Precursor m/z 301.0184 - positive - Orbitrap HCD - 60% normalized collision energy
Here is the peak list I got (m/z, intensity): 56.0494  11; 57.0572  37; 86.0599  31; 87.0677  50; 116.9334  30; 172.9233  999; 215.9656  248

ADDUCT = [M+H]+
FORMULA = C11H13BrN2O3
FRAGMENTS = 215.9656 C7H7BrNO2+, 172.9233 C5H2BrO2+, 87.0677 C4H9NO+
SMILES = CCC1C(=O)NCCN1C(=O)c1ccc(Br)o1
NAME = 4-[(5-bromofuran-2-yl)carbonyl]-3-ethylpiperazin-2-one
